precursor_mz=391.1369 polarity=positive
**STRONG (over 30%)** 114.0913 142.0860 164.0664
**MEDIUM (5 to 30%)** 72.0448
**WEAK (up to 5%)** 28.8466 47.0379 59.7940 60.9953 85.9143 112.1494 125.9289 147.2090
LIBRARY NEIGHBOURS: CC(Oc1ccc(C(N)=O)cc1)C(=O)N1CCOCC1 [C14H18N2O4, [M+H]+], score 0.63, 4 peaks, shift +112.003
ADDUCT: [M+Na]+
FORMULA: C19H20N4O4
FRAGMENTS: 142.0860 C7H12NO2+; 114.0913 C6H12NO+; 72.0448 C3H6NO+
SMILES: COc1ccc2nc(-c3noc(C4CCC(C(=O)N(C)C)O4)n3)ccc2c1
INSTRUMENT: Bruker timsTOF Pro 2
COLLISION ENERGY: 40 eV
CCS: 192.6
